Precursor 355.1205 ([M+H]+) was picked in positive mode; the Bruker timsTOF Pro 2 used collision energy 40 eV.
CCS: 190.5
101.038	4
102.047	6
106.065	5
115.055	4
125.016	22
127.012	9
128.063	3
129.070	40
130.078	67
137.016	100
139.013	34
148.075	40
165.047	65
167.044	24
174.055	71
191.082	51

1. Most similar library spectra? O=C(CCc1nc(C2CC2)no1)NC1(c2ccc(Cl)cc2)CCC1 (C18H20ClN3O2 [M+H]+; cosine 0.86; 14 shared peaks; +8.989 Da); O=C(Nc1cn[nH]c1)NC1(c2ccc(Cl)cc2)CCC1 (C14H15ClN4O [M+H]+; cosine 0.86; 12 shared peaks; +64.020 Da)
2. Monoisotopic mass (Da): 354.1135
3. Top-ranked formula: C20H19ClN2O2
4. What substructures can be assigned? amide, lactam, benzene ring, aryl chloride
5. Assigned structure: O=C1CCc2cc(C(=O)NC3(c4ccc(Cl)cc4)CCC3)ccc2N1
